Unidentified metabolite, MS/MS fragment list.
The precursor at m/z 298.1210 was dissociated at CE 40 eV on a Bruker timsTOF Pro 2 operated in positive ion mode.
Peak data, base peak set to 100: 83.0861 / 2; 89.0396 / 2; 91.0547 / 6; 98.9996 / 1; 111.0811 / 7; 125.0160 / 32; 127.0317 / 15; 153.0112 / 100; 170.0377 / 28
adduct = [M+H]+
formula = C15H20ClNO3
smiles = Cc1cccc(C(=O)NC(C)(CC(=O)O)C(C)C)c1Cl
name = 3-[(2-chloro-3-methylphenyl)formamido]-3,4-dimethylpentanoic acid
